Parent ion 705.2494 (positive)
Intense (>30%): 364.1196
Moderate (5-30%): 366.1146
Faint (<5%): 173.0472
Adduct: [2M+Na]+
Formula: C16H23NO5S
Groups: carboxylic acid; sulfonamide; benzene ring; piperidine
Smiles: CCOc1ccc(S(=O)(=O)N2CCC(C(=O)O)CC2)c(C)c1C
Instrument: Bruker timsTOF Pro 2
Collision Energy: 60 eV
Ccs: 269.9
